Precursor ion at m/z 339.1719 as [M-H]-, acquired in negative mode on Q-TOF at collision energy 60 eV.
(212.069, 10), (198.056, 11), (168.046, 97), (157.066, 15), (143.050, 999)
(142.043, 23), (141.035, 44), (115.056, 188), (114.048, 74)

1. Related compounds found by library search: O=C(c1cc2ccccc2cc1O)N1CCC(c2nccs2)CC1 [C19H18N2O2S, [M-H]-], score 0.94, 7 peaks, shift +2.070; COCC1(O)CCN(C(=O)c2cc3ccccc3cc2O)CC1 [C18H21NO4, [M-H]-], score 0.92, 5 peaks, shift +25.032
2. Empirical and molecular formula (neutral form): C20H24N2O3
3. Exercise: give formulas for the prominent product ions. 168.046 C11H6NO-, 143.050 C10H7O-, 141.035 C10H5O-, 115.056 C9H7-, 114.048 C9H6-
4. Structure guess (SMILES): CC(C)NC(=O)C1CCN(C(=O)c2cc3ccccc3cc2O)CC1
